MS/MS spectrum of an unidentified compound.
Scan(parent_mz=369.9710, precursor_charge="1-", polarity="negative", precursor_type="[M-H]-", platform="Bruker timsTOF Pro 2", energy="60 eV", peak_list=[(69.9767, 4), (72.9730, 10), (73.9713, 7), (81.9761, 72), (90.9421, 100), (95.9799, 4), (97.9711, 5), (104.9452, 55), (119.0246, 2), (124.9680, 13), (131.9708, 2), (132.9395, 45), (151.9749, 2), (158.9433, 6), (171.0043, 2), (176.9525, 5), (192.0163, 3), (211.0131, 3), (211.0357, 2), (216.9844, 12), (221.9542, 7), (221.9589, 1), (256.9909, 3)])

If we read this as [M-H]-, the neutral should be 369.9710 + 1.0073 = 370.9783 Da.
The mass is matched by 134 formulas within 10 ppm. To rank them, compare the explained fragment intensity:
C7H10F4N3O4PS2 -1.0 ppm, 100%
C13H7ClFN3O5S +1.0 ppm, 100%
C8H10ClF4N3O3S2 -1.5 ppm, 100%
C12H7FN3O6PS +1.5 ppm, 100%
C11H9ClF3N3O2S2 +1.6 ppm, 100%
Fragment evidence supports C11H9ClF3N3O2S2 and C7H10F4N3O4PS2 equally; accepted formula C11H9ClF3N3O2S2 at +1.6 ppm with RDBE 7.
The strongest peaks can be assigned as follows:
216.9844 C7H6ClN2O2S-, loss of C4H2F3NS
176.9525 C4H2ClN2O2S-, loss of C7H6F3NS
97.9711 C3NOS-, loss of C8H8ClF3N2OS
81.9761 C3NS-, loss of C8H8ClF3N2O2S
69.9767 C2NS-, loss of C9H8ClF3N2O2S
Substructures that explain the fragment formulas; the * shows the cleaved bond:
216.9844 *C(C)(C)NC(=O)c1snc(O)c1Cl
176.9525 *NC(=O)c1snc(O)c1Cl
97.9711 *c1snc(O)c1*
81.9761 *c1csc(*)n1
The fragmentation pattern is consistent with CC(C)(NC(=O)c1snc(O)c1Cl)c1nc(C(F)(F)F)cs1, formula C11H9ClF3N3O2S2.
